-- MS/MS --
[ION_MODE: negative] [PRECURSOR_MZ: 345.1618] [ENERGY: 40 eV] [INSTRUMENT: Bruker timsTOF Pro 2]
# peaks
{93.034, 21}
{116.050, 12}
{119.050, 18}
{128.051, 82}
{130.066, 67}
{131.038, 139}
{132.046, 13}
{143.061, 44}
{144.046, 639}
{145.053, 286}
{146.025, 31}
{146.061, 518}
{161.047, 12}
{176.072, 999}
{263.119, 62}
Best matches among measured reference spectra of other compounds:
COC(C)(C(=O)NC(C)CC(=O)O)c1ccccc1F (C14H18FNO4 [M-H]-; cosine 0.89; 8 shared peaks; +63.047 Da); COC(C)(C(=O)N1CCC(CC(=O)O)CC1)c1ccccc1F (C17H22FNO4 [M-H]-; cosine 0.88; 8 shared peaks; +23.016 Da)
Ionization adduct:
[M-H]-
Based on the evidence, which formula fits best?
C19H23FN2O3
How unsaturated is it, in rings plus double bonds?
9
Which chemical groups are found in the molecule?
amide, alcohol, methoxy, benzene ring, pyridine, aryl fluoride
Resolved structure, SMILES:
c1ccc(F)c(C(C)(OC)C(=O)NCC(CO)Cc2cccnc2)c1
